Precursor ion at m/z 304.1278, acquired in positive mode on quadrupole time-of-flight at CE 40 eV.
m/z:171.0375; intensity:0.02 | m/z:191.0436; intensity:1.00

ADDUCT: [M+H]+
NEUTRAL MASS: 303.1195
CANDIDATE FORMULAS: C16H18FN3S (-0.1 ppm), C13H16F3N3O2 (+3.5 ppm), C11H13N9O2 (+4.3 ppm), C16H15F2N3O (+7.3 ppm); 34 CHNOPSFCl formulas within 10 ppm
FORMULA: C13H16F3N3O2
FRAGMENTS: 191.0436 C7H6F3N2O+
SMILES: Cc1nn(CC(F)(F)F)cc1C(=O)N1CC(O)C2(CC2)C1
